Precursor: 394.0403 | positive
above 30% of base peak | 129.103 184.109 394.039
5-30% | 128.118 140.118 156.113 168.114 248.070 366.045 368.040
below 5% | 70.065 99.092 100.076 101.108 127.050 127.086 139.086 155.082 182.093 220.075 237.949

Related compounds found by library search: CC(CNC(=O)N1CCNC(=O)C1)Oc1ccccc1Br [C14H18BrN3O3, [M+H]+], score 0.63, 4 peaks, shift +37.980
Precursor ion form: [M+H]+
What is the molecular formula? C14H17Cl2N3O4S
Major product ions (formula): 366.045 C13H18Cl2N3O3S+; 184.109 C8H14N3O2+; 129.103 C6H13N2O+
So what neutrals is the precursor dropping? CO (carbon monoxide) to 366.045
Functional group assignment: amide; lactam; sulfonamide; benzene ring; aryl chloride
Structure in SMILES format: CN1CCCN(C(=O)CNS(=O)(=O)c2c(Cl)cccc2Cl)CC1=O
Identity: 2,6-dichloro-N-[2-(4-methyl-3-oxo-1,4-diazepan-1-yl)-2-oxoethyl]benzene-1-sulfonamide
MS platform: Bruker timsTOF Pro 2
Collision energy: 20 eV
CCS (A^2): 178.3
